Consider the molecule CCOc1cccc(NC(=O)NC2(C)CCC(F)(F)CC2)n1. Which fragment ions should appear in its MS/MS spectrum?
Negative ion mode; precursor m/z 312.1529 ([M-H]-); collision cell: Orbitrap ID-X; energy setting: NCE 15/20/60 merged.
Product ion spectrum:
(41.998, 2)
(66.034, 6)
(108.032, 17)
(109.040, 60)
(137.071, 100)
(312.154, 4)
